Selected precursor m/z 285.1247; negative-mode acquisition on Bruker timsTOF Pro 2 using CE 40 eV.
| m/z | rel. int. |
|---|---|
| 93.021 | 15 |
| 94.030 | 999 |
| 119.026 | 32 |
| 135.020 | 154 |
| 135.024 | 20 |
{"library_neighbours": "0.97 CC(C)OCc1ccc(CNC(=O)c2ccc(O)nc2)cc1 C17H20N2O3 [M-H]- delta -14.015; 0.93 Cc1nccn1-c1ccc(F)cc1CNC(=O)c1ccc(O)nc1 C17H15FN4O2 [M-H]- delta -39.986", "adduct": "[M-H]-", "formula": "C16H18N2O3", "fragments": "135.020 C6H3N2O2-, 119.026 C6H3N2O-, 94.030 C5H4NO-", "smiles": "CCOCc1ccc(CNC(=O)c2ccc(O)nc2)cc1"}
